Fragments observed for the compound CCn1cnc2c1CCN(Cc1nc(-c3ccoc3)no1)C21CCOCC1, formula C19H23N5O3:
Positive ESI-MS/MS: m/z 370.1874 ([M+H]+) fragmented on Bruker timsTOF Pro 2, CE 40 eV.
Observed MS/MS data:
peak mz intensity annotation
1 121.040 96 C6H5N2O+
2 147.092 71 C9H11N2+
3 149.106 66 C9H13N2+
4 150.067 72 C7H8N3O+
5 163.123 1000 C10H15N2+
6 175.123 430 C11H15N2+
7 176.122 133
8 177.119 105
9 187.123 127 C12H15N2+
10 190.134 174 C11H16N3+
11 191.118 86 C11H15N2O+
12 193.134 442 C11H17N2O+
13 204.150 185 C12H18N3+
14 234.160 228 C13H20N3O+
15 340.177 65 C18H22N5O2+
16 370.188 123 C19H24N5O3+
Collision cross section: 180.2
